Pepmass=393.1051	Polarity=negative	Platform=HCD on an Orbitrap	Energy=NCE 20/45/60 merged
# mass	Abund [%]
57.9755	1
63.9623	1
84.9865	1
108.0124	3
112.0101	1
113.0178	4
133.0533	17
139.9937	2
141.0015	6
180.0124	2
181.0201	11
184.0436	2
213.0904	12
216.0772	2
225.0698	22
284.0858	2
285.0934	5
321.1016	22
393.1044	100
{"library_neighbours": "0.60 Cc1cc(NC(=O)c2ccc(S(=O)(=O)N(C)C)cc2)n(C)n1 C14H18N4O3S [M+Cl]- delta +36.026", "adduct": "[M-H]-", "candidate_formulas": "C13H18F3N6O3P (-1.6 ppm), C17H22N4O3S2 (-2.4 ppm), C10H27N4O6PS2 (+3.6 ppm), C14H24Cl2N6OS (+3.7 ppm), C13H24ClN6O2PS (+4.1 ppm); 94 CHNOPSFCl formulas within 5 ppm", "formula": "C17H22N4O3S2", "class": "Pyrrolidines / Phenylpyrrolidines", "smiles": "Cc1cnc(NC(=O)c2cc(S(=O)(=O)N(C)C)ccc2N2CCCC2)s1"}
